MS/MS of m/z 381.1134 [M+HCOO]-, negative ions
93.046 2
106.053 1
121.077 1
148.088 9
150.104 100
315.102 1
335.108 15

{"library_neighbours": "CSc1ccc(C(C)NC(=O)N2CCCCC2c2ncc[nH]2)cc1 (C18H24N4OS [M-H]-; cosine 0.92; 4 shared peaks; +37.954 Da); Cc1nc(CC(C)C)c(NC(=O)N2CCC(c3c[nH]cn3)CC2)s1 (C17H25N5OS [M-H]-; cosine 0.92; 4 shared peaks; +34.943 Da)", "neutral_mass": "336.1153", "candidate_formulas": "C16H18ClFN4O (-0.4 ppm), C14H22F2N2OS2 (+3.1 ppm), C10H22F2N2O6S (-4.4 ppm), C13H21F5O2S (-9.1 ppm), C13H22Cl2N4O2 (+9.6 ppm); 79 CHNOPSFCl formulas within 10 ppm", "formula": "C16H18ClFN4O", "smiles": "O=C(NCc1ccc(Cl)cc1F)N1CCC(c2ccn[nH]2)CC1", "instrument": "Bruker timsTOF Pro 2", "collision_energy": "20/40/60 eV combined", "ccs": "186.3"}
